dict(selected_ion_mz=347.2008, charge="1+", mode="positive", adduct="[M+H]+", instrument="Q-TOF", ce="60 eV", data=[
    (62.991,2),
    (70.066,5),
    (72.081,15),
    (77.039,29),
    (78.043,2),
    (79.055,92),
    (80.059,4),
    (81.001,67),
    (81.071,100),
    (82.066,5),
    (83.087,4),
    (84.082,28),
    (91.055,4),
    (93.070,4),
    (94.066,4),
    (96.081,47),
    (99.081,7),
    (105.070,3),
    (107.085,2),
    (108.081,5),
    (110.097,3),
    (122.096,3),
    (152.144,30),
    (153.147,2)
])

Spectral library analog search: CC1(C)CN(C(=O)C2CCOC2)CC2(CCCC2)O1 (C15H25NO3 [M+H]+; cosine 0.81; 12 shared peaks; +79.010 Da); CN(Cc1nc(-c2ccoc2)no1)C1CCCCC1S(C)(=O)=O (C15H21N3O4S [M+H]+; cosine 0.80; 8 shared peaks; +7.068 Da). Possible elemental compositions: C17H26N6S (-1.3 ppm), C16H30N2O4S (+2.6 ppm), C21H27FO3 (-2.6 ppm), C17H23FN6O (+5.2 ppm), C16H31ClN4S (-6.6 ppm); 37 CHNOPSFCl formulas within 10 ppm. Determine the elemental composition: C16H30N2O4S. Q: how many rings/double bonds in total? 3. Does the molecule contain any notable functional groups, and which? sulfone; urea; morpholine. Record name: N-(4-methanesulfonylbutan-2-yl)-7,7-dimethyl-6-oxa-9-azaspiro[4.5]decane-9-carboxamide. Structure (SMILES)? CC(CCS(C)(=O)=O)NC(=O)N1CC(C)(C)OC2(CCCC2)C1.
